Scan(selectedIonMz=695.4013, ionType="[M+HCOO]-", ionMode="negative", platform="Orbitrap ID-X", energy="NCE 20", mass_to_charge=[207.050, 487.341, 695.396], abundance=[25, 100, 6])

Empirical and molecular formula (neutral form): C36H58O10. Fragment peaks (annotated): 487.341 C30H47O5-. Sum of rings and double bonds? 8. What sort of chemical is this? Prenol lipids / Terpene glycosides. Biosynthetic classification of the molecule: Terpenoids > Triterpenoids > Ursane and Taraxastane triterpenoids. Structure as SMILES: CC1CCC2(C(=O)OC3OC(CO)C(O)C(O)C3O)CCC3(C)C(=CCC4C5(C)CCC(O)C(C)(CO)C5CCC43C)C2C1(C)O. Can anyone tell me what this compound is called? Pedunculoside. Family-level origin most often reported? Aquifoliaceae.
